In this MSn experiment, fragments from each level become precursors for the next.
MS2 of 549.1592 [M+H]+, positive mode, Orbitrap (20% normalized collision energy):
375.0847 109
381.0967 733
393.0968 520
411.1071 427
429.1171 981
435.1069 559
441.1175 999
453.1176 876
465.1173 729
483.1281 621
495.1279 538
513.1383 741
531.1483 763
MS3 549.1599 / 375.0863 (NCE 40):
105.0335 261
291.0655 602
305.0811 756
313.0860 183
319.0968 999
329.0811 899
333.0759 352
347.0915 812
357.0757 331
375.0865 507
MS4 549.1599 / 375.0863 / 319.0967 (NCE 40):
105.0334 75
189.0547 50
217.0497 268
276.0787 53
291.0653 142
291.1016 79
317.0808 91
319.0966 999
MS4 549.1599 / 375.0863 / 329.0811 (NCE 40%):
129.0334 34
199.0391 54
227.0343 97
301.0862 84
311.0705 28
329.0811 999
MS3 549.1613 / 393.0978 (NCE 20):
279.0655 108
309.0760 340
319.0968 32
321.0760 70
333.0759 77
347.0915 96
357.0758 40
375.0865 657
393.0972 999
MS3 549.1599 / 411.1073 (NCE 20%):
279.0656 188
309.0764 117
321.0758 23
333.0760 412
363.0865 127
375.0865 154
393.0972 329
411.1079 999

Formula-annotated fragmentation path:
C26H29O13+, minus C4H14O7 gives C22H15O6+, minus C2O2 gives C20H15O4+
C26H29O13+, minus C4H14O7 gives C22H15O6+, minus CH2O2 gives C21H13O4+
C26H29O13+, minus C4H12O6 gives C22H17O7+
C26H29O13+, minus C4H10O5 gives C22H19O8+
Question: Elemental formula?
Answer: C26H28O13
Question: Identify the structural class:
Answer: Flavonoid glycosides
Question: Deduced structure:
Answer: c1cccc(-c2cc(=O)c3c(O)c(C4OC(CO)C(O)C(O)C4O)c(O)c(C4OCC(O)C(O)C4O)c3o2)c1
Question: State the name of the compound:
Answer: Chrysin 6-C-glucoside 8-C-arabinoside
Question: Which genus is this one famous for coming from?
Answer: Scutellaria
